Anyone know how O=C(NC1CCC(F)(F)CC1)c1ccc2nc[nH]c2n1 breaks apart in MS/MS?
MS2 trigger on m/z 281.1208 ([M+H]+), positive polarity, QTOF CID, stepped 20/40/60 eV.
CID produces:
```
- 91.029|4%
- 99.061|4% = C6H8F+
- 118.040|100% = C6H4N3+
- 145.052|18%
- 146.035|19% = C7H4N3O+
- 163.062|13% = C7H7N4O+
- 261.115|29% = C13H14FN4O+
- 281.122|29% = C13H15F2N4O+
```
CCS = 167.9
